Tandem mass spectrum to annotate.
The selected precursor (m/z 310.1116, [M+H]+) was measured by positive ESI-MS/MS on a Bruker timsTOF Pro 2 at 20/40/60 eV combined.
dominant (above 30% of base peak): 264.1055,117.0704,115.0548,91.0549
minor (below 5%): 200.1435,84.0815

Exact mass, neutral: 309.1035
Ion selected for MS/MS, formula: C15H20NO4S+
Note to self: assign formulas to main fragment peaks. 264.1055 C14H18NO2S+; 117.0704 C9H9+; 115.0548 C9H7+; 91.0549 C7H7+
List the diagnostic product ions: 91.0549 = benzyl/tropylium
Molecular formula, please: C15H19NO4S
Structure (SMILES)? CC1CCC(C(=O)O)N1S(=O)(=O)C1CC1c1ccccc1
